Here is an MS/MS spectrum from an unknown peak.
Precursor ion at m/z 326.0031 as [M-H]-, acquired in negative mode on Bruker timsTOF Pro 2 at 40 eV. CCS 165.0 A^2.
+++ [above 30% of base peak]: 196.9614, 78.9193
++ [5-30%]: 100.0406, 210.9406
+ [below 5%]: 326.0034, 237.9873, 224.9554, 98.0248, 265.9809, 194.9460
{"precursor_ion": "C13H13BrNO4-", "fragments": "237.9873 C10H9BrNO-; 210.9406 C8H4BrO2-; 196.9614 C8H6BrO-; 100.0406 C4H6NO2-; 78.9193 Br-", "diagnostic_ions": "78.9193 = bromide", "formula": "C13H14BrNO4", "smiles": "O=C(NC1COCC1O)C1COc2ccc(Br)cc21"}
